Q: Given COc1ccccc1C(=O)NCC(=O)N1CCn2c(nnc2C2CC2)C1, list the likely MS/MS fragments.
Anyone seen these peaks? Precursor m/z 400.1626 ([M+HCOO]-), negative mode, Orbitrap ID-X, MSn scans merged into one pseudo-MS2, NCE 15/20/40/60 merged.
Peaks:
m/z=44.9978 RelativeIntensity=70
m/z=121.0646 RelativeIntensity=61 ann=C6H7N3-
m/z=122.0724 RelativeIntensity=12 ann=C6H8N3-
m/z=125.0358 RelativeIntensity=17 ann=C5H5N2O2-
m/z=163.0987 RelativeIntensity=84 ann=C8H11N4-
m/z=190.0505 RelativeIntensity=12 ann=C10H8NO3-
m/z=233.0929 RelativeIntensity=57 ann=C12H13N2O3-
m/z=354.1568 RelativeIntensity=100 ann=C18H20N5O3-
